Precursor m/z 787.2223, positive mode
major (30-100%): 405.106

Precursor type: [2M+Na]+
What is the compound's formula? C18H20F2N2O3S
Elemental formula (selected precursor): C36H40F4N4NaO6S2+
Instrument: Bruker timsTOF Pro 2
Energy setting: 40 eV
Collision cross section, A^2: 265.5
